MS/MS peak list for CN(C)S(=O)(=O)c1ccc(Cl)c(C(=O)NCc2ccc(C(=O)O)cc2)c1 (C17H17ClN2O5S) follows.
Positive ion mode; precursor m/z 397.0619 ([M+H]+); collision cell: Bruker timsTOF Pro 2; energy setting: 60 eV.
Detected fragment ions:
tall (30-100%): 107.0493 [C7H7O+]
medium (5-30%): 135.0442 [C8H7O2+]	77.0380 [C6H5+]
short (0-5%): 204.9532	138.9994	138.9959	79.0215
Collision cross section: 196.2
